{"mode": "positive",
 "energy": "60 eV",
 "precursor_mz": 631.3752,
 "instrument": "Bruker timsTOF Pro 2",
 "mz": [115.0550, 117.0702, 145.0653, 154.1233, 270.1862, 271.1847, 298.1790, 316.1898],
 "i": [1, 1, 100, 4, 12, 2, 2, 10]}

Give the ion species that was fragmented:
[2M+H]+
Molecular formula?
C19H25NO3
Major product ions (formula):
316.1898 C19H26NO3+; 270.1862 C18H24NO+; 154.1233 C9H16NO+; 145.0653 C10H9O+
What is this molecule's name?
2-[1-(3-cyclopropylbenzoyl)piperidin-3-yl]-2-methylpropanoic acid
Identify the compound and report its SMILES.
CC(C)(C(=O)O)C1CCCN(C(=O)c2cccc(C3CC3)c2)C1
